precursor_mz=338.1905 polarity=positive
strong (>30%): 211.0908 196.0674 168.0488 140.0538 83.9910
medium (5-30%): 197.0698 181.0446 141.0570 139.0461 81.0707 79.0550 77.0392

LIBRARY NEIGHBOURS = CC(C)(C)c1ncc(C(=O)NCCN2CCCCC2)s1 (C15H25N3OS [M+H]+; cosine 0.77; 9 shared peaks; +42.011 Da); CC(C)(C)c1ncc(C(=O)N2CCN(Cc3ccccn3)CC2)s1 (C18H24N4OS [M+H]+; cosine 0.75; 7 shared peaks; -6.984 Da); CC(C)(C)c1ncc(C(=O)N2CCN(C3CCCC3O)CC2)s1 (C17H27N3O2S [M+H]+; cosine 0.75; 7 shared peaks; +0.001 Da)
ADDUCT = [M+H]+
FORMULA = C17H27N3O2S
SMILES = CC(C)(C)c1ncc(C(=O)N2CCNCCC23CCOCC3)s1
INSTRUMENT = Bruker timsTOF Pro 2
COLLISION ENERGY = 60 eV
CCS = 184.6
